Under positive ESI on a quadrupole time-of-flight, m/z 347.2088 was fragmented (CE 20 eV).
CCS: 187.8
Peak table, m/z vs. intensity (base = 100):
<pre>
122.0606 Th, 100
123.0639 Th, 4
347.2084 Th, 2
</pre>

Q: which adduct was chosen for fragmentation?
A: [M+H]+
Q: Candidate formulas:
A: C13H29F3N4OS (+0.3 ppm), C15H27FN4O4 (-0.3 ppm), C18H26N4O3 (+3.0 ppm), C16H28F2N4S (+3.6 ppm), C14H30F3N2O2P (+5.3 ppm); 26 CHNOPSFCl formulas within 10 ppm
Q: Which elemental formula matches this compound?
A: C18H26N4O3
Q: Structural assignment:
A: Cc1cc(C)c(C(=O)NC(c2nc(C(C)C)no2)C2CCOCC2)[nH]1
